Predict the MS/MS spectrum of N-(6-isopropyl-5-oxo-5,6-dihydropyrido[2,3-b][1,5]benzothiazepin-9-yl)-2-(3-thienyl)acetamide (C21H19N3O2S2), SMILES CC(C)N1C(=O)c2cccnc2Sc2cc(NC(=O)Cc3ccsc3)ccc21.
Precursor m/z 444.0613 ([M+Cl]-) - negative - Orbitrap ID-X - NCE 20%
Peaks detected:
376.0372 5; 407.9769 16; 408.0846 100
